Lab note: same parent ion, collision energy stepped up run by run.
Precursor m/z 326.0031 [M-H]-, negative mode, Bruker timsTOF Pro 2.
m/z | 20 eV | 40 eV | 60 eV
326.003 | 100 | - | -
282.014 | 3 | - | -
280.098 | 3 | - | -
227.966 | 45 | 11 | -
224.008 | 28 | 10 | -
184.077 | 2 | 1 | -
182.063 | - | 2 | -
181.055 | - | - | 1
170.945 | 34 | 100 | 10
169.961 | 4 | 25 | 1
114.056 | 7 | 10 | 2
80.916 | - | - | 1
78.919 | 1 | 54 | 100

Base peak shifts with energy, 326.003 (C13H13BrNO4-) first, then 78.919 (Br-) at the top of the ramp.
FRAGMENTS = 227.966 C8H7BrNO2-, 224.008 C10H11BrN-, 170.945 C6H4BrO-, 78.919 Br-
FORMULA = C13H14BrNO4
SMILES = O=C(O)C1CCN(C(=O)COc2cccc(Br)c2)C1
